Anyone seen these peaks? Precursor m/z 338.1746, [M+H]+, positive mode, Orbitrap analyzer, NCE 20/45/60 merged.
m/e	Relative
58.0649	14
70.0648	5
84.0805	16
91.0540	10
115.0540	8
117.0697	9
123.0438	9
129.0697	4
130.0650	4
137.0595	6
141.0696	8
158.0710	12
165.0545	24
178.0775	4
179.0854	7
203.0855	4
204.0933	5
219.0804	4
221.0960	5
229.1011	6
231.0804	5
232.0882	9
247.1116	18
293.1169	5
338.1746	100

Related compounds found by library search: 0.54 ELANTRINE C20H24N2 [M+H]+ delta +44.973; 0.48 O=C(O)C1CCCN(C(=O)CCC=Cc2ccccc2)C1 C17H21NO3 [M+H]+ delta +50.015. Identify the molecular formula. C21H23NO3. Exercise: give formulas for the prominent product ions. 247.1116 C18H15O+; 165.0545 C9H9O3+; 84.0805 C5H10N+. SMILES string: CN(C)CCC=C1c2ccccc2COc2ccc(CC(=O)O)cc21. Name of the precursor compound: Olopatadine.
